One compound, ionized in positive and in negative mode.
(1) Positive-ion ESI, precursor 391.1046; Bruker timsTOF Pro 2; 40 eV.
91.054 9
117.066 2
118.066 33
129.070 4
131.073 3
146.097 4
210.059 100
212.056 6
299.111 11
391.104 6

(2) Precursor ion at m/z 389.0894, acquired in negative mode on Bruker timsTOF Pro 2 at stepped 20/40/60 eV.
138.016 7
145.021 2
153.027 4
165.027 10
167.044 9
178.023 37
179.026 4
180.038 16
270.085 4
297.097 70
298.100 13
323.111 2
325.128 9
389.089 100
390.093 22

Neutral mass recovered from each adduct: 390.0973 from 391.1046 as [M+H]+, 390.0967 from 389.0894 as [M-H]-.
formula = C18H16F2N4O2S
fragments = from the [M+H]+ precursor, 299.111 C16H13F2N4+; 210.059 C10H12NO2S+; 129.070 C10H9+; 118.066 C8H8N+; 91.054 C7H7+
name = 2-(3-{[(6,7-difluoroquinazolin-4-yl)amino]methyl}phenyl)-1lambda6,2-thiazolidine-1,1-dione
smiles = O=S1(=O)CCCN1c1cccc(CNc2ncnc3cc(F)c(F)cc23)c1
